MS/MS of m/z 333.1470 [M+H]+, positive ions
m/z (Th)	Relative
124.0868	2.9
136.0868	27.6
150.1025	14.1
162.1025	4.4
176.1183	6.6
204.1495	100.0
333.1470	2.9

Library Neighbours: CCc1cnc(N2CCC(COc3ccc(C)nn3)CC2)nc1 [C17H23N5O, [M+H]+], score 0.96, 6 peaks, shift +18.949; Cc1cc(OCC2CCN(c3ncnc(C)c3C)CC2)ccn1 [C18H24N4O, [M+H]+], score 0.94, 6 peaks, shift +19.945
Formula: C17H21ClN4O
Fragments: 204.1495 C12H18N3+; 150.1025 C8H12N3+; 136.0868 C7H10N3+
Smiles: C(Oc1ccncc1Cl)C1CCN(c2ncc(CC)cn2)CC1
Instrument: Orbitrap ID-X
Collision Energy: stepped or merged NCE 15/20/60
